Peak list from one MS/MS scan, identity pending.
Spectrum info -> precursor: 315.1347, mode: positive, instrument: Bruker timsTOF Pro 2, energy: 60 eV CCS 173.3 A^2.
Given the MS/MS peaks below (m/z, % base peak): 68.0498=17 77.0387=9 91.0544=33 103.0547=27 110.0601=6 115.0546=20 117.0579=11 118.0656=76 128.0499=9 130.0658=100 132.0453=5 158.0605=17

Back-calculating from [M+H]+, 315.1347 - 1.0073 yields a neutral mass of 314.1274 Da.
Taking C17H18N2O4 from the 49 candidates at 10 ppm (+2.4 ppm error, RDBE 10).
Assigned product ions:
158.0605 C10H8NO+, loss of C7H11NO3
130.0658 C9H8N+, loss of C8H11NO4
118.0656 C8H8N+, loss of C9H11NO4
117.0579 C8H7N+, loss of C9H12NO4
115.0546 C9H7+, loss of C8H12N2O4
103.0547 C8H7+, loss of C9H12N2O4
91.0544 C7H7+, loss of C10H12N2O4; benzyl/tropylium
77.0387 C6H5+, loss of C11H14N2O4; phenyl
68.0498 C4H6N+, loss of C13H13NO4
Matched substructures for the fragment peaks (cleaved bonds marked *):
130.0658 *CC1CN(*)c2ccccc21
118.0656 *C1CN(*)c2ccccc21
117.0579 *C1CN(*)c2ccccc21
77.0387 *c1ccccc1*
Confirmed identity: 2-{1-[2-(3,5-dimethyl-1,2-oxazol-4-yl)acetyl]-2,3-dihydro-1H-indol-3-yl}acetic acid, C17H18N2O4, Cc1noc(C)c1CC(=O)N1CC(CC(=O)O)c2ccccc21
